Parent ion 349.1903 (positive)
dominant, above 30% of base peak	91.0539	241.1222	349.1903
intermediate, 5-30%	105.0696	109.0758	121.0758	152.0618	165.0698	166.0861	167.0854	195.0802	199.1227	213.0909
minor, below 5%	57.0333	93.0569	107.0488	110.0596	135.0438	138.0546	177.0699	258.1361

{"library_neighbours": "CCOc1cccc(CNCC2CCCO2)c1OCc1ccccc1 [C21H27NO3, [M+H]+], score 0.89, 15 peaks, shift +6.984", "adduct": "[M+H]+", "candidate_formulas": "C12H22F2N8O2 (-1.0 ppm), C22H24N2O2 (-2.2 ppm), C13H26FN6O2P (-2.5 ppm); 21 CHNOPSFCl formulas within 5 ppm", "formula": "C22H24N2O2", "fragments": "241.1222 C16H17O2+, 167.0854 C13H11+, 91.0539 C7H7+", "diagnostic_ions": "91.0539 = benzyl/tropylium", "groups": "secondary amine; benzene ring; pyridine", "smiles": "CCOc1cccc(CNCc2ccccn2)c1OCc1ccccc1", "instrument": "Orbitrap ID-X", "collision_energy": "NCE 15/20/30/60 merged"}
